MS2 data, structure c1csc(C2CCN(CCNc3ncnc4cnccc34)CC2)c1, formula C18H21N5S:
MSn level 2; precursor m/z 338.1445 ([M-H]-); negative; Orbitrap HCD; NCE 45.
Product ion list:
- 338.1430 [100] "C18H20N5S-"
- 171.0672 [29] "C9H7N4-"
- 158.0587 [97] "C8H6N4-"
- 145.0507 [32] "C7H5N4-"
